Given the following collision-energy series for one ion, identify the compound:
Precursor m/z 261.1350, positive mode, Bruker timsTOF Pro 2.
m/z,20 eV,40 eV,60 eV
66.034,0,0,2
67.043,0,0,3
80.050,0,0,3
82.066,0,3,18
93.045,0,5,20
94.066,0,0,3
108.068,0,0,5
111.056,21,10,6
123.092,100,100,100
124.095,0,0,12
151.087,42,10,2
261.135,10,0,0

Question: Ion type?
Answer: [M+H]+
Question: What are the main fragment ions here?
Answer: 151.087 C8H11N2O+; 123.092 C7H11N2+; 111.056 C5H7N2O+; 93.045 C5H5N2+
Question: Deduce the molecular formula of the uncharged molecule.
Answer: C13H16N4O2
Question: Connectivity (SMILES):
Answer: Cc1nn(C)c(C)c1CC(=O)Nc1cccnc1O
